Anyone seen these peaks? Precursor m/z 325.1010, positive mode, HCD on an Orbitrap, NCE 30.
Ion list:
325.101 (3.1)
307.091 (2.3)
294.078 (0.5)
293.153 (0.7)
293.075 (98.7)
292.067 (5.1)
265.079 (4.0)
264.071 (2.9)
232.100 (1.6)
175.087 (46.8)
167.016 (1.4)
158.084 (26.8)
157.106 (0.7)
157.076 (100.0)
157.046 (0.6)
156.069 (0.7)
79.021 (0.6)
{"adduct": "[M+H]+", "formula": "C18H16N2O2S", "smiles": "COC(=O)c1ccccc1SCc1nc2ccccc2nc1C"}
